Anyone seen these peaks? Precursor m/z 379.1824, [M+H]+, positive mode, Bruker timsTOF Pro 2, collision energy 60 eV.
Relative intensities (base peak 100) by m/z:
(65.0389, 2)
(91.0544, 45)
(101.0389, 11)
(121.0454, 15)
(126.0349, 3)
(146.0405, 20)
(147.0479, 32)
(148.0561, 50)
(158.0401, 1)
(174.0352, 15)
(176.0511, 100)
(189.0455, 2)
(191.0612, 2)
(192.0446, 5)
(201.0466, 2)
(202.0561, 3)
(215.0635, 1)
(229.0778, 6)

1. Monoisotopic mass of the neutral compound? 378.1744
2. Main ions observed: 176.0511 C10H7FNO+; 148.0561 C9H7FN+; 91.0544 C7H7+
3. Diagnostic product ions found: 91.0544 = benzyl/tropylium
4. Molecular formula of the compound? C23H23FN2O2
5. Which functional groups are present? amide, alcohol, benzene ring, pyridine, aryl fluoride
6. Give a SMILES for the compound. O=C(c1ccc(F)c2ccncc12)N(Cc1ccccc1)C(CO)C1CCC1
